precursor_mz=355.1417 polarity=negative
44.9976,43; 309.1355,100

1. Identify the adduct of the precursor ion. [M+HCOO]-
2. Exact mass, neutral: 310.1430
3. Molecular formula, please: C17H18N4O2
4. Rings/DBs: 11
5. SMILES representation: Cc1cc(C(=O)NCc2cc(-c3ccncc3)nn2C)c(C)o1
6. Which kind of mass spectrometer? Orbitrap ID-X
7. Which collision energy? 15% (normalized)
